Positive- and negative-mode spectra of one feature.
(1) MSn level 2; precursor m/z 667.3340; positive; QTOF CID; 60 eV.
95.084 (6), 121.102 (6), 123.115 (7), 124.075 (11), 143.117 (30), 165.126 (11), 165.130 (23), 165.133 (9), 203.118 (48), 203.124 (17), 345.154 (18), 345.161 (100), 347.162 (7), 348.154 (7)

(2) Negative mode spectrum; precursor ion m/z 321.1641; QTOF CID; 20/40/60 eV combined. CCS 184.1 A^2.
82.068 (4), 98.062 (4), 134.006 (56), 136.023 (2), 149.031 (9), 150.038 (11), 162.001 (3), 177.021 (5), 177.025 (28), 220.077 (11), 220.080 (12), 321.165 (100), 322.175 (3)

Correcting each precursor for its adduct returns 322.1724 from 667.3340 as [2M+Na]+; 322.1714 from 321.1641 as [M-H]-.
Chemical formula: C17H26N2O2S
Determine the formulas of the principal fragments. from the [M-H]- precursor, 220.080 C12H14NOS-; 177.025 C9H7NOS-; 150.038 C8H8NS-; 149.031 C8H7NS-; 98.062 C5H8NO-
Annotation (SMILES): CC(C)Sc1ccc(C(C)NC(=O)N2CCCC(O)C2)cc1
